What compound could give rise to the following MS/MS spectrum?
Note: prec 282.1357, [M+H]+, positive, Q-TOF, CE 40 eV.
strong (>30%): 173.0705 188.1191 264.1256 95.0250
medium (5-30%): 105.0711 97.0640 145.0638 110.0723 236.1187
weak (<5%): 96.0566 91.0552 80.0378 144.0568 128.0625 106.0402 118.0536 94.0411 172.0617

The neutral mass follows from [M+H]+ as 282.1357 - 1.0073 = 281.1284 Da.
Filtering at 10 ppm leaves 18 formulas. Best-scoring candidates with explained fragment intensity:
C12H16FN5O2 -1.3 ppm, 100%
C15H15N5O +2.7 ppm, 100%
C13H20N3O2P -3.2 ppm, 100%
C14H19NO5 +7.5 ppm, 80%
Result: C15H15N5O (+2.7 ppm, RDBE 11). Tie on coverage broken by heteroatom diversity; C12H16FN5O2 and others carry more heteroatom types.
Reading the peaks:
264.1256 C15H14N5+, loss of water (H2O)
188.1191 C11H14N3+, loss of C4H2N2O
110.0723 C5H8N3+, loss of C10H8N2O
105.0711 C8H9+, loss of C7H7N5O
96.0566 C4H6N3+, loss of C11H10N2O
95.0250 C4H3N2O+, loss of C11H13N3
91.0552 C7H7+, loss of C8H9N5O; benzyl/tropylium
Bond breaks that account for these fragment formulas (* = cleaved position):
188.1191 *Nc1cc(CCc2ccccc2)n[nH]1
110.0723 *CCc1cc(N*)[nH]n1
105.0711 *CCc1ccccc1
96.0566 *Cc1cc(N*)[nH]n1
This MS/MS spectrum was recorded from O=C(Nc1cc(CCc2ccccc2)n[nH]1)c1cc[nH]n1, which has the formula C15H15N5O.
